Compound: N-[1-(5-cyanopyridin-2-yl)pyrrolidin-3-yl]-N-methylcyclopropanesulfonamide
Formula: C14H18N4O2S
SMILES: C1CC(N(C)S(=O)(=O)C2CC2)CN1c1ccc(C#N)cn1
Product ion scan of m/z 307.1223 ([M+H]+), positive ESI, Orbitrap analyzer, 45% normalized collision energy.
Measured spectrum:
strong (>30%): 172.087 [C10H10N3+]
medium (5-30%): 70.065 [C4H8N+] 121.039 132.055 [C7H6N3+] 144.055 [C8H6N3+] 148.050 157.063 [C9H7N3+]
weak (<5%): 130.040 [C7H4N3+] 155.060 170.071 [C10H8N3+]
